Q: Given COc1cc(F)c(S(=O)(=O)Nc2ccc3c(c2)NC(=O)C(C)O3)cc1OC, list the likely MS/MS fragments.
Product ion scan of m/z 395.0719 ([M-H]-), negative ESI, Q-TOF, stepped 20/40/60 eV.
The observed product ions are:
141.0364:65[C7H6FO2-] 197.0355:50 198.0201:44 204.9977:57[C7H6FO4S-] 210.0526:36 218.0257:37 233.0494:49 238.0487:39 277.0054:54 281.0566:49 288.9931:47 304.0162:87[C13H8N2O5S-] 319.0399:46[C14H11N2O5S-] 339.0464:210[C14H12FN2O5S-] 352.0677:120[C16H15FNO5S-] 395.0726:999[C17H16FN2O6S-]
Ion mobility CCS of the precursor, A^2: 190.7
